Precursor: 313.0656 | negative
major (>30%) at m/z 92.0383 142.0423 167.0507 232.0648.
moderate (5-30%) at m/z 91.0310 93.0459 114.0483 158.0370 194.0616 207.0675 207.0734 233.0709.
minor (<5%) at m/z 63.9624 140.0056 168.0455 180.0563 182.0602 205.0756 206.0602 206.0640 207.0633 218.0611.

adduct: [M-H]-
neutral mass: 314.0725
candidate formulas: C16H14N2O3S (+1.2 ppm), C14H16F2N2S2 (+1.8 ppm), C13H21ClF2S2 (-4.0 ppm), C13H12F2N2O5 (+4.6 ppm), C8H19ClN6OS2 (-6.9 ppm); 67 CHNOPSFCl formulas within 10 ppm
formula: C16H14N2O3S
fragments: 142.0423 C10H6O-; 114.0483 C9H6-; 93.0459 C5H5N2-; 92.0383 C5H4N2-; 91.0310 C5H3N2-
rdbe: 11
smiles: COc1ccc(S(=O)(=O)Nc2ccncc2)c2ccccc12
instrument: Bruker timsTOF Pro 2
collision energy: 60 eV
ccs: 171.7
